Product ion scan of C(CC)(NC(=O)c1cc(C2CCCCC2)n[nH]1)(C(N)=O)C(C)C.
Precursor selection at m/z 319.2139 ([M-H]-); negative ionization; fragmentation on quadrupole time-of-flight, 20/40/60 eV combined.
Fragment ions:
strong (>30%): 243.1254 258.1491 301.2042 319.2139
medium (5-30%): 149.1086 174.1042 257.1413 272.1651
